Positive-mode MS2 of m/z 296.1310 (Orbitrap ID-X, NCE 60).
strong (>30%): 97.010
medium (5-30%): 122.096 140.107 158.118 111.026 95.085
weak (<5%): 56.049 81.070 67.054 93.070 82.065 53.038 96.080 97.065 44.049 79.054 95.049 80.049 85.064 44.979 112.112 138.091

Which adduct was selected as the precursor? [M+H]+
What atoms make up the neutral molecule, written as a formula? C15H21NO3S
Main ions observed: 140.107 C8H14NO+, 122.096 C8H12N+, 97.010 C5H5S+
Q: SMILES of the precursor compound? O=C(O)CCC1CCN(C(=O)CCc2cccs2)CC1
